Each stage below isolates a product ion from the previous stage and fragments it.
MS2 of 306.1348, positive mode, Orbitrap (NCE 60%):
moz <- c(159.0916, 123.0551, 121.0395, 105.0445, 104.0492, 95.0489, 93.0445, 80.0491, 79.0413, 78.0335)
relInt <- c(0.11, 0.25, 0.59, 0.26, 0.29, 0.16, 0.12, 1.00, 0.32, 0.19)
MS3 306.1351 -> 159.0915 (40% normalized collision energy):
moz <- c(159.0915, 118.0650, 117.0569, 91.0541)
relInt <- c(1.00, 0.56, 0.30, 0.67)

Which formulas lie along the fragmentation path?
C17H16N5O+ -(C7H5N3O)-> C10H11N2+
ADDUCT	[M+H]+
FORMULA	C17H15N5O
SMILES	Cc1cn(-c2ccccc2)nc1C=NNC(=O)c1ccncc1
